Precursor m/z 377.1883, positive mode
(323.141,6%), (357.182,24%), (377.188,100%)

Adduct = [M+H]+
Formula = C21H21FN6
Fragments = 357.182 C21H21N6+, 323.141 C17H16FN6+
Smiles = Cc1c(F)c(Nc2ccc(-c3cn(C)cn3)cn2)cc2c1ncn2CC1CC1
Instrument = Orbitrap ID-X
Collision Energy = NCE 20%
